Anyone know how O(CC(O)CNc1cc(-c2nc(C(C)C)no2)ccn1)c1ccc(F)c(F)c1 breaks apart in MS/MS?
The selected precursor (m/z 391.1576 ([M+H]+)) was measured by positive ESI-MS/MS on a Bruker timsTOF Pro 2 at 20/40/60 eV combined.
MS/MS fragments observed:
above 30% of base peak | 187.0618 [C9H7N4O+] 391.1594 [C19H21F2N4O3+]
5-30% | 106.0529 [C6H6N2+] 118.0515 131.0606 [C8H7N2+] 132.0672 133.0401 [C7H5N2O+] 141.0515 [C8H7F2+] 150.0788 [C8H10N2O+] 169.0465 [C9H7F2O+] 175.0618 [C8H7N4O+] 201.0776 [C10H9N4O+] 219.0882 [C10H11N4O2+] 349.1112 [C16H15F2N4O3+]
below 5% | 331.1007 [C16H13F2N4O2+]
Ion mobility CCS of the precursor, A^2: 203.6
